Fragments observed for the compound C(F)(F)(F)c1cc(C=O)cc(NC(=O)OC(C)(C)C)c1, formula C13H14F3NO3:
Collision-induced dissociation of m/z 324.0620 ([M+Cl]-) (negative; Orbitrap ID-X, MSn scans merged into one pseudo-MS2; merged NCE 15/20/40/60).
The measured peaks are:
#ProductMz	rel_int	label
288.0844	413	C13H13F3NO3-
214.0122	999	C9H3F3NO2-
188.0329	59	C8H5F3NO-
186.0174	488	C8H3F3NO-
166.0111	211	C8H2F2NO-
160.0381	44	C7H5F3N-
146.0048	123	C8HFNO-
41.9984	222	CNO-
